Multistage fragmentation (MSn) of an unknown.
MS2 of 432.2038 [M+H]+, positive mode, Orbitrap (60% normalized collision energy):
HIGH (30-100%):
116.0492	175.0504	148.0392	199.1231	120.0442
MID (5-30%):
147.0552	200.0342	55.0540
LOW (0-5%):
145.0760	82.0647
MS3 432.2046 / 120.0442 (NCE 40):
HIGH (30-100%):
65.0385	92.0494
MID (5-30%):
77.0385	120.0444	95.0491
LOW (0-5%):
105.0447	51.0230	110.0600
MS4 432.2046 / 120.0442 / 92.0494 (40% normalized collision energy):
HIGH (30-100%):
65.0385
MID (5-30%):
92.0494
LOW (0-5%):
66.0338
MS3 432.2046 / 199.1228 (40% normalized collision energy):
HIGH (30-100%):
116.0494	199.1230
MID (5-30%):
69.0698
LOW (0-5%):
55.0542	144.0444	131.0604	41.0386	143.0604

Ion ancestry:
C24H26N5O3+, minus C17H20N4O2 gives C7H6NO+, minus CO gives C6H6N+
C24H26N5O3+, minus C11H11N3O3 gives C13H15N2+
From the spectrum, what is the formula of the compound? C24H25N5O3
Putative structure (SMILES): C(#N)c1ccc(CN2CCC(NC(=O)CC3NC(=O)c4ccccc4NC3=O)CC2)cc1
